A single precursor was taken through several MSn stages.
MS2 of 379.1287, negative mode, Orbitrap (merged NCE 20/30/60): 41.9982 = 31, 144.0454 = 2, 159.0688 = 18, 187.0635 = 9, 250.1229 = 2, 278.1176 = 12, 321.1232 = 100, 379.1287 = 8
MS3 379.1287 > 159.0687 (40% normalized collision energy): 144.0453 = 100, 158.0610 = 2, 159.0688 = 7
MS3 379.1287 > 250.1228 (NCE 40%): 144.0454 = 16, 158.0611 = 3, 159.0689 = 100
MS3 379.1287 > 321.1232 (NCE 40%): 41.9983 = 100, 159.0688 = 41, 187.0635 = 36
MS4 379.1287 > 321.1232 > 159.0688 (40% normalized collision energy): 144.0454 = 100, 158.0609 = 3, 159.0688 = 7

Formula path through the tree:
C21H19N2O5- -(C4H3NO4)-> C17H16NO-
C21H19N2O5- -(C2H2O2)-> C19H17N2O3-
adduct: [M-H]-
formula: C21H20N2O5
name: Varespladib
smiles: CCc1c(C(=O)C(N)=O)c2c(OCC(=O)O)cccc2n1Cc1ccccc1
